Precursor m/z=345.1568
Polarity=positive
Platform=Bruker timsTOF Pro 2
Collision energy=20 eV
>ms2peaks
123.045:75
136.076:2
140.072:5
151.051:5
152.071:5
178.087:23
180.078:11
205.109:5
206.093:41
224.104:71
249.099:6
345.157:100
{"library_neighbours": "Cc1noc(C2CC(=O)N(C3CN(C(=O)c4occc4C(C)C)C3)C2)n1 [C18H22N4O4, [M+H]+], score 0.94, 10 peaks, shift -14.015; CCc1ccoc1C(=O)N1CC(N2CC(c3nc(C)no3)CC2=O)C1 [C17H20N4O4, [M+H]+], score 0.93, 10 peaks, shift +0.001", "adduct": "[M+H]+", "formula": "C17H20N4O4", "precursor_ion": "C17H21N4O4+", "smiles": "Cc1noc(C2CC(=O)N(C3CN(C(=O)c4oc(C)cc4C)C3)C2)n1"}
